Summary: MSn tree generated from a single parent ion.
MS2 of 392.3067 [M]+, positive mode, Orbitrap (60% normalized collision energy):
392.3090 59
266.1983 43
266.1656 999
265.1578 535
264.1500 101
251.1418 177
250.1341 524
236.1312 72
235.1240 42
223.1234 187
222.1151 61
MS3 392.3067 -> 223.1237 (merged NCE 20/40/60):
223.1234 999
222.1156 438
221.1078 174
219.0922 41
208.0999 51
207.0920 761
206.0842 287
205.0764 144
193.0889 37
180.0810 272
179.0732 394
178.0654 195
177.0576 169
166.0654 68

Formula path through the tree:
C26H38N3+ -(C11H23N)-> C15H15N2+
Question: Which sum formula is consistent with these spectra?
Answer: C26H38N3+
Question: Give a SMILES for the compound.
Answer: CCCCCCCCC[n+]1c2cc(N(C)C)ccc2cc2ccc(N(C)C)cc21
